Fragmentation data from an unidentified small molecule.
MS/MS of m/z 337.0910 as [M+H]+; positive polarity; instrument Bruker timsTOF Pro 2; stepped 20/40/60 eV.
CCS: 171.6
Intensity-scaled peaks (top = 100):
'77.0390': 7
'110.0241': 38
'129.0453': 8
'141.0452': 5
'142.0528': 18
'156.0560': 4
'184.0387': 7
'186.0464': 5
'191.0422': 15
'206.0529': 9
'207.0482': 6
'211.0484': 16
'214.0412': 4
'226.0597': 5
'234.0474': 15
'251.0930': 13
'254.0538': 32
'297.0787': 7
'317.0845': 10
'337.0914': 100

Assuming [M+H]+, subtracting the adduct gives 337.0910 - 1.0073 = 336.0837 Da for the neutral.
A 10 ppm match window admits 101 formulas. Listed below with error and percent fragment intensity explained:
C16H15F2N2O2P -0.6 ppm, 94%
C15H11F3N4O2 +0.9 ppm, 97%
C11H13N8O3P -3.3 ppm, 92%
Result: C15H11F3N4O2 explains the most MS/MS signal at +0.9 ppm, RDBE 11.
Interpreting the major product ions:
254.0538 C11H7F3N3O+, loss of C4H5NO
234.0474 C11H6F2N3O+, loss of C4H6FNO
211.0484 C10H6F3N2+, loss of C5H6N2O2
142.0528 C9H6N2+, loss of C6H6F3N2O2
110.0241 C5H4NO2+, loss of C10H8F3N3
Fragment-to-structure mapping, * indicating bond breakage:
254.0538 *C(=O)Nc1cnn(-c2ccccc2)c1C(F)(F)F
211.0484 *c1cnn(-c2ccccc2)c1C(F)(F)F
142.0528 *c1cnn(-c2ccccc2)c1*
110.0241 *C(=O)c1cc(C)on1
Record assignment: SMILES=Cc1cc(C(=O)Nc2cnn(-c3ccccc3)c2C(F)(F)F)no1; formula=C15H11F3N4O2
